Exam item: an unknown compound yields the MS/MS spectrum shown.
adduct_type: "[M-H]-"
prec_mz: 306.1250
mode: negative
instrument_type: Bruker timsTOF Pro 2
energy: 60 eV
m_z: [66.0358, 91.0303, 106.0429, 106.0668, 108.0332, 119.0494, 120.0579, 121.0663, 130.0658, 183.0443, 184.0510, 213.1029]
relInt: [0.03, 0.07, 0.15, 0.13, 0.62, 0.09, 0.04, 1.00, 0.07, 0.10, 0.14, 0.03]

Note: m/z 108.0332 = C5H4N2O-
So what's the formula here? C18H17N3O2
Connectivity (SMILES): Cc1cccc(Oc2ncccc2NC(=O)c2ccc[nH]2)c1C
What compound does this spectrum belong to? N-[2-(2,3-dimethylphenoxy)pyridin-3-yl]-1H-pyrrole-2-carboxamide
